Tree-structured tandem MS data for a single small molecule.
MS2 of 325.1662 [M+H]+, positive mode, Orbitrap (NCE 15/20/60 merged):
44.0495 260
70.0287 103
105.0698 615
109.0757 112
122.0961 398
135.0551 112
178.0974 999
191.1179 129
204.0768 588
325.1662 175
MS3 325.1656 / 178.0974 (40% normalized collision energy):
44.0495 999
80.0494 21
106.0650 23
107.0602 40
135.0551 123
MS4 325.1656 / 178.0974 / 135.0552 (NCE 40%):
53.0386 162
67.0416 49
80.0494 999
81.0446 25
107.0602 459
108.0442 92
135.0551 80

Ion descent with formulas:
C18H21N4O2+, minus C9H9NO gives C9H12N3O+, minus C2H5N gives C7H7N2O+
Formula: C18H20N4O2
Smiles: O=C(NCCc1ccccc1)NCCn1cc(-c2ccco2)cn1
